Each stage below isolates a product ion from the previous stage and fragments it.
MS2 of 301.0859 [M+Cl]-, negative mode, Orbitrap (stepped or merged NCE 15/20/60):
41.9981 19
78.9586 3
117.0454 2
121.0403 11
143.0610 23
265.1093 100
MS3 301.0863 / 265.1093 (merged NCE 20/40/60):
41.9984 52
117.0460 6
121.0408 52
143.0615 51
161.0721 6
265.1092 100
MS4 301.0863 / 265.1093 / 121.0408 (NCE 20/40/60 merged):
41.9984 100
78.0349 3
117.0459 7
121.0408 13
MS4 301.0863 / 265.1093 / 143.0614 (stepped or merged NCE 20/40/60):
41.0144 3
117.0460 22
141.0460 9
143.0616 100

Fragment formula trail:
C15H14ClN4O-, minus ClH gives C15H13N4O-, minus C9H8N2 gives C6H5N2O-
C15H14ClN4O-, minus ClH gives C15H13N4O-, minus C6H6N2O gives C9H7N2-
Q: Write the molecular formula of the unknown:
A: C15H14N4O
Q: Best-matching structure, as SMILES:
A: CC(NC(=O)c1cccnc1)c1nc2ccccc2[nH]1
